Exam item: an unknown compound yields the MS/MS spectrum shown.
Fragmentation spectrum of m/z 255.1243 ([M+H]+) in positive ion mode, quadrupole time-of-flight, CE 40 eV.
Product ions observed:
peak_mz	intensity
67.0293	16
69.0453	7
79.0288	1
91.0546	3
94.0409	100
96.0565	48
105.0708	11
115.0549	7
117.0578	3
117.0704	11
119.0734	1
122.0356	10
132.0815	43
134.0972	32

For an [M+H]+ ion, the uncharged species has mass 255.1243 - 1.0073 = 254.1170 Da.
Filtering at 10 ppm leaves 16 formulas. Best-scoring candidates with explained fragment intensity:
C14H14N4O +1.0 ppm, 100%
C11H15FN4O2 -3.5 ppm, 100%
C12H19N2O2P -5.5 ppm, 46%
C7H11FN10 +7.1 ppm, 92%
Tie-break: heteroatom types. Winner C14H14N4O (+1.0 ppm, RDBE 10); runner-up C11H15FN4O2 needs more element kinds.
Subformula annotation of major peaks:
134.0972 C9H12N+, loss of C5H3N3O
132.0815 C9H10N+, loss of C5H5N3O
122.0356 C5H4N3O+, loss of C9H11N
117.0704 C9H9+, loss of C5H6N4O
105.0708 C8H9+, loss of C6H6N4O
96.0565 C4H6N3+, loss of C10H9NO
94.0409 C4H4N3+, loss of C10H11NO
Likely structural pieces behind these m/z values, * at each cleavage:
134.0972 *N1CCc2ccccc2C1
132.0815 *N1CCc2ccccc2C1
122.0356 *C(=O)c1nccnc1N
117.0704 *CCc1ccccc1C*
ID: Nc1nccnc1C(=O)N1CCc2ccccc2C1  FORMULA: C14H14N4O
